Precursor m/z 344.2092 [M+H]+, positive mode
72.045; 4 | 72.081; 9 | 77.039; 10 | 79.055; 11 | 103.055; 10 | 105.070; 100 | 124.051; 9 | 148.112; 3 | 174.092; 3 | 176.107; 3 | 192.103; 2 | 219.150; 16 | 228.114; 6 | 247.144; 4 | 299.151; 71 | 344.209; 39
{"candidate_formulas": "C12H31Cl2N7 (+0.4 ppm), C10H27ClFN9O (+2.4 ppm), C18H25N5O2 (+3.2 ppm), C12H27F2N5O4 (-3.5 ppm), C15H29ClF3N3 (+5.0 ppm); 27 CHNOPSFCl formulas within 10 ppm", "formula": "C18H25N5O2", "neutral_losses": "C2H7N (dimethylamine or ethylamine) to 299.151", "smiles": "CN(C)CCN(CCc1ccccc1)C(=O)C(=O)Nc1ccn(C)n1", "instrument": "Bruker timsTOF Pro 2", "collision_energy": "stepped 20/40/60 eV", "ccs": "184.3"}
